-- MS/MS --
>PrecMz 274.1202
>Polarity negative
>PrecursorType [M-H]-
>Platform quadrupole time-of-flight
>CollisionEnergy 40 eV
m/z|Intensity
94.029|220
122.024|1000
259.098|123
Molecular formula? C14H17N3O3. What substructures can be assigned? amide; phenol; methoxy; benzene ring; pyrazole. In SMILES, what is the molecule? COc1ccc(NC(=O)CCc2cnn(C)c2)cc1O.
